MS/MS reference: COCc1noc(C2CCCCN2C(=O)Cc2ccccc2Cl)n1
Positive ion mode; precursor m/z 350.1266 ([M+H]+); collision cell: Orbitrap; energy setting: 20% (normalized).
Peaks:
Abundant: [84.081 [C5H10N+], 236.084 [C13H15ClNO+]]
Less abundant: [198.124 [C9H16N3O2+]]
Low abundance: [125.015 [C7H6Cl+]]
